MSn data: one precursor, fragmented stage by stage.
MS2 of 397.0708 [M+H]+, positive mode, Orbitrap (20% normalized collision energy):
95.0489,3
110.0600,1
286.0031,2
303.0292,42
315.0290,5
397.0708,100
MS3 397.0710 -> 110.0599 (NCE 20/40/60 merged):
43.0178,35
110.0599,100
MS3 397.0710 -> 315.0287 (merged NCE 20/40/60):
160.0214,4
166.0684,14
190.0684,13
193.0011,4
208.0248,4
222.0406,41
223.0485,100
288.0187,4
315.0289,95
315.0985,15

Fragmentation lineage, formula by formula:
C17H21N2O3S3+ -(C11H13NO2S3)-> C6H8NO+
C17H21N2O3S3+ -(C5H6O)-> C12H15N2O2S3+
Best-fit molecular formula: C17H20N2O3S3. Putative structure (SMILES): Cc1ccc(CNS(=O)(=O)c2cc(-c3nc(C(C)(C)C)cs3)cs2)o1.
